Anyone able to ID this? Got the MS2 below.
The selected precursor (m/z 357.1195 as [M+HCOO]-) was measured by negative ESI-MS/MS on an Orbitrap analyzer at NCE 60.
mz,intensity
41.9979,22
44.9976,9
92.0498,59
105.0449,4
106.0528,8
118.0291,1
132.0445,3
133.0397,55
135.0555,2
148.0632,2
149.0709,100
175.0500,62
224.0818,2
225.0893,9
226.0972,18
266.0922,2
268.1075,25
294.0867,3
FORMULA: C16H16N4O3
SMILES: c1(NC(N)=O)ccc(C(=O)Nc2ccc(NC(C)=O)cc2)cc1
